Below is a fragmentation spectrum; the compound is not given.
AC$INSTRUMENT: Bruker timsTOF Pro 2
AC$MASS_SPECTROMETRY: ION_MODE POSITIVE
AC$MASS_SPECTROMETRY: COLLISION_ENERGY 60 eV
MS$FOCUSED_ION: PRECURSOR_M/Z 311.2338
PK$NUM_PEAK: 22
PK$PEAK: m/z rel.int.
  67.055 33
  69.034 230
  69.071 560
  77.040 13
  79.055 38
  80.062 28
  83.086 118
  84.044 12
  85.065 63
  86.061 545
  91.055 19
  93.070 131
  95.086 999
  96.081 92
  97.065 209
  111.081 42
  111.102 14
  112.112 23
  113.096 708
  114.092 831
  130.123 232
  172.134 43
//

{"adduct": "[M+H]+", "formula": "C17H30N2O3", "smiles": "C1CC(C)(CNC(=O)CC(C)NC(=O)C2CCCC2)CCO1", "name": "3-(cyclopentylformamido)-N-[(4-methyloxan-4-yl)methyl]butanamide"}
